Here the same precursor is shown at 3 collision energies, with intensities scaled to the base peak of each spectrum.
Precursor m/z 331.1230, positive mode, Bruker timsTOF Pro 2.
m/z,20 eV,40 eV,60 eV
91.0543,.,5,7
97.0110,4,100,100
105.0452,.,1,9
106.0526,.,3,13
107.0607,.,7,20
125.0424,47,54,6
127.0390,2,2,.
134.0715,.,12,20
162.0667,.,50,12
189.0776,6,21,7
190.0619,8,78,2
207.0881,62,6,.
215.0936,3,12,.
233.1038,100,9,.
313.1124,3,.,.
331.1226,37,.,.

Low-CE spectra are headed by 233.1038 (C11H13N4O2+); high-CE spectra are headed by 97.0110 (C5H5S+).
{"adduct": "[M+H]+", "formula": "C16H18N4O2S", "smiles": "Cc1cc(C(=O)NC(C)Cc2cccs2)c2c(=O)[nH]n(C)c2n1"}
